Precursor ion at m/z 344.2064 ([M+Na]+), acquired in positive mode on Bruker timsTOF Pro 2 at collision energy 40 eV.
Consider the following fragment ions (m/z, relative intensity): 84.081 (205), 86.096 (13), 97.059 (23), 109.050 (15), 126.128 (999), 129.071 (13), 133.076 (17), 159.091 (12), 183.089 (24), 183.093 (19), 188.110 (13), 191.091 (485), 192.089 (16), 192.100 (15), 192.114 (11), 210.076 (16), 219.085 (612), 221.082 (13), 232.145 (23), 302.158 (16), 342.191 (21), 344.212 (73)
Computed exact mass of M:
321.2165
Annotated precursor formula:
C16H27N5NaO2+
Peak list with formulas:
219.085 C8H12N4NaO2+, 191.091 C7H12N4NaO+, 126.128 C8H16N+, 84.081 C5H10N+
Which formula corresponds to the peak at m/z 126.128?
C8H16N+
Molecular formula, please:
C16H27N5O2
Present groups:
amide; tertiary amine; piperidine; pyrazole
Any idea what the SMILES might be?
CCNC(=O)Cn1ccc(NC(=O)C2CCCCN2C(C)C)n1
